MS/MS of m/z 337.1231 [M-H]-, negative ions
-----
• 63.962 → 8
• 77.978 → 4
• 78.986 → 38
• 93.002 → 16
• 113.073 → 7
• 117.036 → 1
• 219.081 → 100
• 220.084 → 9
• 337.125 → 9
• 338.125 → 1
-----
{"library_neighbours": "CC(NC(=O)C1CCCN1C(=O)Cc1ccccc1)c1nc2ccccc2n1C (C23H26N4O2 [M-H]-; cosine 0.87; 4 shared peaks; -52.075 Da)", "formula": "C16H22N2O4S", "smiles": "CS(=O)(=O)CCNC(=O)C1CCCN1C(=O)Cc1ccccc1", "instrument": "Bruker timsTOF Pro 2", "collision_energy": "20/40/60 eV combined", "ccs": "180.3"}
